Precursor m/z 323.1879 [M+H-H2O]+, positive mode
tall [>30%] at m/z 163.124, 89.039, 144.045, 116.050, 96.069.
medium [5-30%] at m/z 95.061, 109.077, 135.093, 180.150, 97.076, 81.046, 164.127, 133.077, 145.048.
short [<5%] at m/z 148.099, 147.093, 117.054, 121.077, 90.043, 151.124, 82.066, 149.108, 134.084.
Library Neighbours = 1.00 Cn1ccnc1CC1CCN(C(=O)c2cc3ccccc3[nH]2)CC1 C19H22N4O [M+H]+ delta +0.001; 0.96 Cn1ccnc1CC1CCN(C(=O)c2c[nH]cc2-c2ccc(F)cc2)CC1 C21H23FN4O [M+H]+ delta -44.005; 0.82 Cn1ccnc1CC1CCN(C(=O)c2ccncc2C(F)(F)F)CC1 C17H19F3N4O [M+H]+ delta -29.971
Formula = C19H24N4O2
Rdbe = 10
Smiles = c1c(CCC)n[nH]c1C(=O)NCc1cccc(N2CCCCC2=O)c1
Instrument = Bruker timsTOF Pro 2
Collision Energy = 60 eV
Ccs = 180.0
